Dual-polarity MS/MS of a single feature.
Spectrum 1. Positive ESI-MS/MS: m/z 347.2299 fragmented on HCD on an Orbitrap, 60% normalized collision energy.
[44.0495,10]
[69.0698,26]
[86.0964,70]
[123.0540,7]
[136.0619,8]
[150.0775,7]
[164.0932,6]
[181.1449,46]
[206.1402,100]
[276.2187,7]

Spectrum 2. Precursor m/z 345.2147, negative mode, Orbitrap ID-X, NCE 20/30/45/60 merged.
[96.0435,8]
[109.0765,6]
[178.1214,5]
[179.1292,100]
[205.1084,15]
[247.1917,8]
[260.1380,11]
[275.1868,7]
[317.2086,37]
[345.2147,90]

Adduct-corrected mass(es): 346.2226 from 347.2299 as [M+H]+, 346.2220 from 345.2147 as [M-H]-.
Formula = C16H26N8O
Fragments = from the [M+H]+ precursor, 181.1449 C9H17N4+; 150.0775 C6H8N5+; 136.0619 C5H6N5+; 86.0964 C5H12N+; 69.0698 C5H9+
Smiles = CCC(C)C(C(=O)Nc1n[nH]c(CCC2CCCC2)n1)n1cnnn1
